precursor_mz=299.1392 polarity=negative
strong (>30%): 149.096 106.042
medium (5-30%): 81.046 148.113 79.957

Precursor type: [M-H]-. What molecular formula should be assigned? C17H20N2O3. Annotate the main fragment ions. 149.096 C10H13O-; 148.113 C10H14N-; 106.042 C7H6O-; 81.046 C4H5N2-. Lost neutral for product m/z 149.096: C7H6N2O2. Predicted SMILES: CCCCc1ccc(OCC(=O)NN=Cc2ccco2)cc1. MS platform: Orbitrap ID-X. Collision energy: NCE 60.
